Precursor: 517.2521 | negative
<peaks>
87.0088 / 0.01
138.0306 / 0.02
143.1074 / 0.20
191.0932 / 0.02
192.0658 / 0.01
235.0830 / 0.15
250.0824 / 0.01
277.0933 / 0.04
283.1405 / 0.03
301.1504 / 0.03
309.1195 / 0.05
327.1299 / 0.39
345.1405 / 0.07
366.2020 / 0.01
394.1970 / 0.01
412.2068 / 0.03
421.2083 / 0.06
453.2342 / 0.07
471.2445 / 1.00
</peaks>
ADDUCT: [M+HCOO]-
CANDIDATE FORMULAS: C21H36N4O8 (+1.2 ppm), C24H38ClF5O (+1.6 ppm), C19H41N2O9P (-2.3 ppm), C16H38Cl2N10O2 (-3.7 ppm), C25H34ClFN6 (+4.5 ppm); 74 CHNOPSFCl formulas within 5 ppm
FORMULA: C21H36N4O8
FRAGMENTS: 471.2445 C21H35N4O8-; 453.2342 C21H33N4O7-; 345.1405 C13H21N4O7-; 235.0830 C10H11N4O3-; 143.1074 C8H15O2-
CLASS: Lipids and lipid-like molecules > Fatty Acyls > Fatty acid esters
NAME: Laninamivir octanoate
SMILES: CCCCCCCC(=O)OCC(O)C(OC)C1OC(C(=O)O)=CC(N=C(N)N)C1NC(C)=O
INSTRUMENT: Orbitrap ID-X
COLLISION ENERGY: NCE 15%
